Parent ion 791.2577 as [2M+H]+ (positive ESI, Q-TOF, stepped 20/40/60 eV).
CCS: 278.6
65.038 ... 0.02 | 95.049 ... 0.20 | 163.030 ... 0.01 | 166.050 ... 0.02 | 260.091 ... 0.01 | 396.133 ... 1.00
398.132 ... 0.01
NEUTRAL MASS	395.1257
FORMULA	C19H17F4N3O2
NAME	1-{3-[3-(4-fluorophenyl)-1,2,4-oxadiazol-5-yl]-3-(trifluoromethyl)pyrrolidin-1-yl}-4-methylpent-2-yn-1-one
SMILES	CC(C)C#CC(=O)N1CCC(c2nc(-c3ccc(F)cc3)no2)(C(F)(F)F)C1
